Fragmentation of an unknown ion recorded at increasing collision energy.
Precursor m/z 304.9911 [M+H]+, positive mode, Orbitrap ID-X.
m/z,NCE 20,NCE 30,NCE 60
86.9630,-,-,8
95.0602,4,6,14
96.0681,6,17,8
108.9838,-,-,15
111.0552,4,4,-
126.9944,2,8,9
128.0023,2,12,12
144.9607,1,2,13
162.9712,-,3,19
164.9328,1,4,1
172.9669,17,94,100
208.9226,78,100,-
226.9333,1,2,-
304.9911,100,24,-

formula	C11H10Cl2N2O2S
smiles	Cc1cc(C)n(S(=O)(=O)c2cc(Cl)ccc2Cl)n1
name	1-[(2,5-dichlorophenyl)sulfonyl]-3,5-dimethyl-1H-pyrazole
